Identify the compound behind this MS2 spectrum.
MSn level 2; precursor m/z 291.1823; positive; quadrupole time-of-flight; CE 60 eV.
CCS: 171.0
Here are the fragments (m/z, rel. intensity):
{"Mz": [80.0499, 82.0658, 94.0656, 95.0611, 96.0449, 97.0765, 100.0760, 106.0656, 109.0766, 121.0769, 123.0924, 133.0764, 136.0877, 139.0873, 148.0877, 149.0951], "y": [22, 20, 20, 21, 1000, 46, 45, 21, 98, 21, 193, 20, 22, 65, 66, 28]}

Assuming [M+H]+, subtracting the adduct gives 291.1823 - 1.0073 = 290.1750 Da for the neutral.
My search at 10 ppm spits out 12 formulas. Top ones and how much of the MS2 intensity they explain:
C12H23FN4O3 -1.4 ppm, 90%
C15H22N4O2 +2.6 ppm, 100%
C13H27N2O3P -3.1 ppm, 90%
C8H19FN10O +7.9 ppm, 95%
Best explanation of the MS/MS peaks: C15H22N4O2 (+2.6 ppm, RDBE 7).
Fragments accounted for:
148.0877 C8H10N3+, loss of C7H13NO2
139.0873 C7H11N2O+, loss of C8H12N2O
123.0924 C7H11N2+, loss of C8H12N2O2
109.0766 C6H9N2+, loss of C9H14N2O2
100.0760 C5H10NO+, loss of C10H13N3O; methylene-morpholinium
97.0765 C5H9N2+, loss of C10H14N2O2
96.0449 C5H6NO+, loss of C10H17N3O
The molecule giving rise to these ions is Cc1cnc(Cn2nc(C)c(C3COCCN3C)c2C)o1 (C15H22N4O2).
Other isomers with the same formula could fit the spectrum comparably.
